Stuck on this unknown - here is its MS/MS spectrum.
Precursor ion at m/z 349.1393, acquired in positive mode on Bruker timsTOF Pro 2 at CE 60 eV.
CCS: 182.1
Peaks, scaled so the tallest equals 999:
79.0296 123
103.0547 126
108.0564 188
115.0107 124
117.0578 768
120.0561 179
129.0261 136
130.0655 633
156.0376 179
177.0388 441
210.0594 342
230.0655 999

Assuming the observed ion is [M+H]+, M is 349.1393 - 1.0073 = 348.1320 Da.
With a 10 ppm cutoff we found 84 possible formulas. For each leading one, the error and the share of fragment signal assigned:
C13H16F4N6O -0.4 ppm, 100%
C11H21FN8S2 +1.6 ppm, 94%
C16H15F3N6 +2.9 ppm, 100%
C10H17FN8O5 +4.1 ppm, 90%
Candidate C16H15F3N6 preferred (+2.9 ppm, RDBE 11); candidates such as C13H16F4N6O achieve the same coverage only with more heteroatom kinds.
Explained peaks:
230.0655 C8H7F3N5+, loss of C8H9N
210.0594 C8H6F2N5+, loss of C8H10FN
130.0655 C9H8N+, loss of C7H8F3N5
103.0547 C8H7+, loss of C8H9F3N6
We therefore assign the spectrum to Cc1cc(N2CCC(c3ccncc3)C2)n2nc(C(F)(F)F)nc2n1, a compound of formula C16H15F3N6.
